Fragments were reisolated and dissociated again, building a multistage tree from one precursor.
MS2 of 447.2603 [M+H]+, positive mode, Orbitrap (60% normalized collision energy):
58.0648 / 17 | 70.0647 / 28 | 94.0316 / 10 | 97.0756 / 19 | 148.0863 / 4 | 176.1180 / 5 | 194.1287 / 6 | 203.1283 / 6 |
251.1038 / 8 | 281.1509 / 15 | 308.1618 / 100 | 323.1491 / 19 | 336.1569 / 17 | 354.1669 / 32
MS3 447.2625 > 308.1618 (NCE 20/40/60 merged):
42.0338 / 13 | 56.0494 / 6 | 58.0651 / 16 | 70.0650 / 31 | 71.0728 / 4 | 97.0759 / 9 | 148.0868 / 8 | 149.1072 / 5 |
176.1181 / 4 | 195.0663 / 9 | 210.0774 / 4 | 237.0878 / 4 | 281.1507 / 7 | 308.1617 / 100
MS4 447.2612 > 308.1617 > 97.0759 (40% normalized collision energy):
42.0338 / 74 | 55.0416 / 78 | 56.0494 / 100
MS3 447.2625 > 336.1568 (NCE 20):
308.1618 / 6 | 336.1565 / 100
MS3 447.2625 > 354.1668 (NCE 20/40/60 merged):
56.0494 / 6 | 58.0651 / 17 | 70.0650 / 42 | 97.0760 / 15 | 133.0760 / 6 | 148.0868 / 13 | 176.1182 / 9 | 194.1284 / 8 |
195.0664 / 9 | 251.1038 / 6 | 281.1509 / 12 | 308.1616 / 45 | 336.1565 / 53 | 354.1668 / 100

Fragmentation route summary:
C24H31N8O+ -(C8H13NO)-> C16H18N7+ -(C11H9N5)-> C5H9N2+
C24H31N8O+ -(C7H13N)-> C17H18N7O+
Formula: C24H30N8O
Smiles: CN1CCN(c2ccc(Nc3ncc4cc5n(c4n3)C3(CCCCC3)CNC5=O)nc2)CC1
Name: Trilaciclib
